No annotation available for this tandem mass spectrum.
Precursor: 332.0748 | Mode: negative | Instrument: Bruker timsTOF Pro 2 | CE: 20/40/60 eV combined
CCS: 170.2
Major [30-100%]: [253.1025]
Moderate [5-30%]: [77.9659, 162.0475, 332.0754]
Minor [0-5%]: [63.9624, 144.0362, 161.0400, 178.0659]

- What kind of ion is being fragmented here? [M-H]-
- Which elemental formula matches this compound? C12H19N3O4S2
- SMILES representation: NS(=O)(=O)N1CCC(NS(=O)(=O)Cc2ccccc2)CC1
